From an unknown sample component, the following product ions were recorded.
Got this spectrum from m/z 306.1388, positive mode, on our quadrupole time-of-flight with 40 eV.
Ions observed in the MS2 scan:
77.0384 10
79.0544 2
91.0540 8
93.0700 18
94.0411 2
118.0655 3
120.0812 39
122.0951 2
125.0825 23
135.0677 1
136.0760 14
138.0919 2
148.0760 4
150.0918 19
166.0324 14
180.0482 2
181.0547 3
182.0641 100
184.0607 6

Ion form [M+H]+; neutral M computed as 306.1388 - 1.0073 = 305.1315.
Formula: C14H19N5OS, +1.6 ppm, RDBE 8 (one of 27 candidates at 10 ppm).
Product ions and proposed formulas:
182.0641 C9H12NOS+, loss of C5H8N4
166.0324 C8H8NOS+, loss of C6H12N4
150.0918 C9H12NO+, loss of C5H8N4S
148.0760 C9H10NO+, loss of C5H10N4S
136.0760 C8H10NO+, loss of C6H10N4S
125.0825 C5H9N4+, loss of C9H11NOS
120.0812 C8H10N+, loss of C6H10N4OS
118.0655 C8H8N+, loss of C6H12N4OS
91.0540 C7H7+, loss of C7H13N5OS
Substructure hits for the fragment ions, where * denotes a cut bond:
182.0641 *SCc1ncc(C)c(OC)c1C
150.0918 *Cc1ncc(C)c(OC)c1C
148.0760 *Cc1ncc(C)c(OC)c1C
136.0760 *c1ncc(C)c(OC)c1C
The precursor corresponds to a C14H19N5OS species with structure C=CCn1c(N)nnc1SCc1ncc(C)c(OC)c1C.
